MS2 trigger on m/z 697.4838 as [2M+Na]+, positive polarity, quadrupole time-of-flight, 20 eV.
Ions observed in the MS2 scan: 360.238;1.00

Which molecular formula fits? C17H31N5O2. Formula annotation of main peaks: 360.238 C17H31N5NaO2+. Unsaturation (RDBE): 5.
